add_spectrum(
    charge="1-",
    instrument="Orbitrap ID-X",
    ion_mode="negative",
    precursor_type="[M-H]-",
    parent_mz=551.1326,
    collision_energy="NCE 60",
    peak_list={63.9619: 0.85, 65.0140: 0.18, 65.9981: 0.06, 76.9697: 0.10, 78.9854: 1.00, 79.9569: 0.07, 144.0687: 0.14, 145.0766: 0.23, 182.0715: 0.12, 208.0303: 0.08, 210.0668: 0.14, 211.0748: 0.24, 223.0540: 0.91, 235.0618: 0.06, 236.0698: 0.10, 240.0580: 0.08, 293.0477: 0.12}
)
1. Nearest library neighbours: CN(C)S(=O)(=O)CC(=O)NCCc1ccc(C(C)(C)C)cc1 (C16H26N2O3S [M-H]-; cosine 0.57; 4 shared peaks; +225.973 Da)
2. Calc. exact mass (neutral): 552.1391
3. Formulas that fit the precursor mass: C26H22F2N6O4S (+1.4 ppm), C33H22F2O6 (+2.6 ppm), C20H23F2N10O3PS (+3.2 ppm); 363 CHNOPSFCl formulas within 5 ppm
4. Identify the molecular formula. C26H22F2N6O4S
5. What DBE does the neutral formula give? 18
6. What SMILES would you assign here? Cc1cc2cc(C(=O)c3cnn(-c4cnc(Oc5c(F)cccc5F)cc4C)c3N)[nH]c2cc1NS(C)(=O)=O
